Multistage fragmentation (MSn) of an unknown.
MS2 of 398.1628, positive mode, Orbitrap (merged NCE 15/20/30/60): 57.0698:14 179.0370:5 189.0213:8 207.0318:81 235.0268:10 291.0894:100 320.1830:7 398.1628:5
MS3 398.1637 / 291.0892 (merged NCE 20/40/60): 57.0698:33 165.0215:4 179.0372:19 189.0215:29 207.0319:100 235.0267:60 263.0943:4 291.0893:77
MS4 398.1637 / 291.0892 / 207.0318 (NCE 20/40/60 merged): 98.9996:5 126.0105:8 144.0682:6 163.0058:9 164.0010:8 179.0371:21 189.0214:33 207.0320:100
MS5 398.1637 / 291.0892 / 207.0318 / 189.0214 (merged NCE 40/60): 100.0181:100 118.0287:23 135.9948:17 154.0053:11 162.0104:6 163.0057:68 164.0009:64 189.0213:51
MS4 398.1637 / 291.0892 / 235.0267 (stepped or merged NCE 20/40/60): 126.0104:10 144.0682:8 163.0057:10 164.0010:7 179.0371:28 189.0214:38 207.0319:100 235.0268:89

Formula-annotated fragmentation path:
C22H25ClN3O2+, minus C7H9N gives C15H16ClN2O2+, minus C5H8O gives C10H8ClN2O+, minus H2O gives C10H6ClN2+
C22H25ClN3O2+, minus C7H9N gives C15H16ClN2O2+, minus C4H8 gives C11H8ClN2O2+
{"adduct": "[M+H]+", "formula": "C22H24ClN3O2", "smiles": "C(C(C)C)n1c(=O)c(CCC(=O)Nc2cccc(C)c2)nc2cc(Cl)ccc21"}
